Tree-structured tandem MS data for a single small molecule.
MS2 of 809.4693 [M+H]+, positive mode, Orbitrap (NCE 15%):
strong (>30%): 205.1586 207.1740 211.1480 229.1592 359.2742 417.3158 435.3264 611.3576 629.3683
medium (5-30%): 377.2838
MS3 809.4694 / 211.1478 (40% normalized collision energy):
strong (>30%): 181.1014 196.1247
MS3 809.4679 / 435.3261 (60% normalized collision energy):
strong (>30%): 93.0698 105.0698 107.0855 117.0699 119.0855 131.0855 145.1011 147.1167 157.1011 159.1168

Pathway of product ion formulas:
C43H69O14+, minus C27H50O14 gives C16H19+
C43H69O14+, minus C13H26O12 gives C30H43O2+
formula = C43H68O14
class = Terpene glycosides
smiles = CCC(C)C(=O)OC1C(O)C2(COC(C)=O)C(O)CC3(C)C(=CCC4C5(C)CCC(OC6OC(C(=O)O)C(O)C(O)C6O)C(C)(CO)C5CCC43C)C2CC1(C)C
name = Gymnemic acid II
